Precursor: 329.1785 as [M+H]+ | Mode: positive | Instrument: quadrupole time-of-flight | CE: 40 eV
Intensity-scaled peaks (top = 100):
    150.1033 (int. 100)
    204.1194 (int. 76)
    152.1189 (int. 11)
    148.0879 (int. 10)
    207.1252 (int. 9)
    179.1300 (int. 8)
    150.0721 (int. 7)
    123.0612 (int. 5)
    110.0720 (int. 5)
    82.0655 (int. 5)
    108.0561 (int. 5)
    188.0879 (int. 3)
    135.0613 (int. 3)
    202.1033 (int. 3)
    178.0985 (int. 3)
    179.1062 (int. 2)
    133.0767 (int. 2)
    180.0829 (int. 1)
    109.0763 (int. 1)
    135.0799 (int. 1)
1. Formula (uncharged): C18H21FN4O
2. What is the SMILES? Cn1cc(N2CCCC(N3CCc4cc(F)ccc4C3)C2=O)cn1
